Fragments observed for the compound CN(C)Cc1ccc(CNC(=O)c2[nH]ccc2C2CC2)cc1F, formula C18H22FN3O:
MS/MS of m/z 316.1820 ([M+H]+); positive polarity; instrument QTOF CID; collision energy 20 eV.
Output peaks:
strong (>30%): 109.046 [C7H6F+] 271.125 [C16H16FN2O+] 316.182 [C18H23FN3O+]
medium (5-30%): 106.066 134.061 [C8H8NO+] 162.080 [C9H10N2O+] 183.130 [C10H16FN2+]
weak (<5%): 108.082 123.061 [C8H8F+] 161.071 [C9H9N2O+]
